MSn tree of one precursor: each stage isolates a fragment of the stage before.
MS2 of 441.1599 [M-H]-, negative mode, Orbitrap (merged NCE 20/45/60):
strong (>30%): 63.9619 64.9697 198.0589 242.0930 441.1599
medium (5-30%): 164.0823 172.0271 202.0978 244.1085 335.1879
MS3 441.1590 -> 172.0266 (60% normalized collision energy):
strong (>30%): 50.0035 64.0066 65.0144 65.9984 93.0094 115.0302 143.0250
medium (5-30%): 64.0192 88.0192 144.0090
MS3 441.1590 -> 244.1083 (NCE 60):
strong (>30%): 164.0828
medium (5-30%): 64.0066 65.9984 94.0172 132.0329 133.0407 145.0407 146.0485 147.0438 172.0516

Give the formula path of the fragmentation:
C22H25N4O4S- -(C9H11NO2S)-> C13H14N3O2-
1. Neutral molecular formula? C22H26N4O4S
2. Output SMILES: n1cc(C(=O)N2CCCC2)c(-c2cc(S(=O)(=O)NCCCc3ccccc3)c(C)o2)[nH]1
3. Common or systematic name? 2-METHYL-N-(3-PHENYLPROPYL)-5-[4-(PYRROLIDINE-1-CARBONYL)-1H-PYRAZOL-5-YL]FURAN-3-SULFONAMIDE
